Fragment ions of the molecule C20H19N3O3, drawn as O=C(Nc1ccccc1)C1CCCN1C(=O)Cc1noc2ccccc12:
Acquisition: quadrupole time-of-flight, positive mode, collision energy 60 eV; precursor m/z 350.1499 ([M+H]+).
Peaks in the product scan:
132.045 38 C8H6NO+
121.065 32
120.045 12 C7H6NO+
106.036 2
105.033 5 C7H5O+
104.050 11 C7H6N+
102.034 8 C7H4N+
92.050 3 C6H6N+
91.054 3
78.046 3 C6H6+
77.039 24 C6H5+
72.081 6 C4H10N+
70.065 100 C4H8N+
68.049 5 C4H6N+
